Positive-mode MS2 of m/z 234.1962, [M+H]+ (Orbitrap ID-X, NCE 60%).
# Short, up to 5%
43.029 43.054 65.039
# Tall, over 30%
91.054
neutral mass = 233.1892
formula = C14H23N3
fragments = 91.054 C7H7+
smiles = CCCCCCNC(N)=NCc1ccccc1
name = 1-Benzyl-3-hexylguanidine
